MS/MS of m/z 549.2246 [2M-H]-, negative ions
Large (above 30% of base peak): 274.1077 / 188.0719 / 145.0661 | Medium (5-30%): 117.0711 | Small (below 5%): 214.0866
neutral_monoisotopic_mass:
275.1158
Which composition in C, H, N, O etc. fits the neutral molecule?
C15H17NO4
Fragment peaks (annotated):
274.1077 C15H16NO4-; 188.0719 C11H10NO2-; 145.0661 C10H9O-
Rings/DBs:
8
Please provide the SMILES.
Cc1ccc2c(c1)C=C(C(=O)NC(C)CC(=O)O)CO2
Title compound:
(3S)-3-[(6-methyl-2H-chromen-3-yl)formamido]butanoic acid
Instrument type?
Bruker timsTOF Pro 2
Which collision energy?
60 eV
Collision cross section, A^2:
221.0
